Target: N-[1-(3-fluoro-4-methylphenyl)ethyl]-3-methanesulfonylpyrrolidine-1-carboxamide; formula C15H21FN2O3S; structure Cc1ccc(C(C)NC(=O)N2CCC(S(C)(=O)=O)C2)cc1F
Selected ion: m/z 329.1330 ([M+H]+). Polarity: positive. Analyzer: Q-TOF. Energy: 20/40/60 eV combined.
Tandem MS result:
strong (>30%): 115.054 [C9H7+] 137.076 [C9H10F+] 150.059 [C5H12NO2S+] 176.038 [C6H10NO3S+]
medium (5-30%): 70.066 [C4H8N+] 91.055 [C7H7+] 109.045 [C7H6F+] 117.070 [C9H9+] 133.032 [C5H9O2S+] 193.064 [C6H13N2O3S+] 329.135 [C15H22FN2O3S+]
weak (<5%): 69.035 [C4H5O+] 121.030 135.061 [C9H8F+]
Ion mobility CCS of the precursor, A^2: 247.6
